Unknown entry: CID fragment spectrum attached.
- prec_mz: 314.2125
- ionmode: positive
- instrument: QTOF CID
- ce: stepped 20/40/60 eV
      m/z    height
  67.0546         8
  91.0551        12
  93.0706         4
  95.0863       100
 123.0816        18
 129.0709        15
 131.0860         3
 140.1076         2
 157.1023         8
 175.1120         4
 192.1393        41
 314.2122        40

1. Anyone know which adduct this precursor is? [M+H]+
2. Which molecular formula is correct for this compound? C20H27NO2
3. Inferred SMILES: O=C(NCC1(c2ccccc2)CCOCC1)C1CC2CCC1C2
